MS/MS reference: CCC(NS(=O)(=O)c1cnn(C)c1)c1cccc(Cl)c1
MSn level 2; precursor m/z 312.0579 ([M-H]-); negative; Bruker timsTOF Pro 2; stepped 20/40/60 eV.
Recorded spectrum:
• picco 81.0459: 546
• picco 145.0077: 787
• picco 200.0504: 65
• picco 283.0191: 213
• picco 312.0583: 999
CCS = 168.6
